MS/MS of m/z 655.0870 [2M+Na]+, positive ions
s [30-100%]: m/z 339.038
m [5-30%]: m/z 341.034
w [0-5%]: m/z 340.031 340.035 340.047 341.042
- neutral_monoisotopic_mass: 316.0493
- Write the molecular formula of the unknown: C13H11F3N2O2S
- MS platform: Bruker timsTOF Pro 2
- Energy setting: 20 eV
- CCS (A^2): 243.8
